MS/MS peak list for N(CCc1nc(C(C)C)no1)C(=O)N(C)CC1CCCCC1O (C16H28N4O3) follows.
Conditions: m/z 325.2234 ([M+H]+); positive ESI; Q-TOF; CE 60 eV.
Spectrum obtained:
| MZ | rel. int. | ion |
| :--- | :--- | :--- |
| 65.0394 | 41 | C5H5+ |
| 67.0548 | 433 | C5H7+ |
| 69.0701 | 38 | C5H9+ |
| 70.0290 | 209 | C3H4NO+ |
| 77.0389 | 177 |  |
| 79.0542 | 90 | C6H7+ |
| 81.0700 | 38 | C6H9+ |
| 83.0854 | 58 | C6H11+ |
| 88.0396 | 265 |  |
| 91.0541 | 115 |  |
| 93.0705 | 301 | C7H9+ |
| 95.0860 | 999 | C7H11+ |
| 98.0233 | 117 |  |
| 99.0555 | 76 | C4H7N2O+ |
| 124.1119 | 37 | C8H14N+ |
| 126.1284 | 100 | C8H16N+ |
